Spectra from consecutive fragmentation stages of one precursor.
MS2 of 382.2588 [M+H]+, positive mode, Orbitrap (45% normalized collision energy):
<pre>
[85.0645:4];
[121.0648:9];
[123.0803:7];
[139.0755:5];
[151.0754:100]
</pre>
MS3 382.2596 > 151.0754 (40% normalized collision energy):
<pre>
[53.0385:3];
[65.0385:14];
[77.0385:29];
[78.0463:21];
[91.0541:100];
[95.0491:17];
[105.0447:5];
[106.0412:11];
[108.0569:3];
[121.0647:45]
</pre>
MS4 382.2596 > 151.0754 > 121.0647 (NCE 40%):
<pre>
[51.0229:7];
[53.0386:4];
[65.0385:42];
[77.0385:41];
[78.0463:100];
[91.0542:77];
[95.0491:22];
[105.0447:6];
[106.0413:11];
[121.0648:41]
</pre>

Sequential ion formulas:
C21H36NO5+ -(C12H25NO3)-> C9H11O2+ -(CH2O)-> C8H9O+
Question: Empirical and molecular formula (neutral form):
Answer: C21H35NO5
Question: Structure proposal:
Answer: COc1ccc(OC)c(COCC(O)CN2C(C)(C)CC(O)CC2(C)C)c1
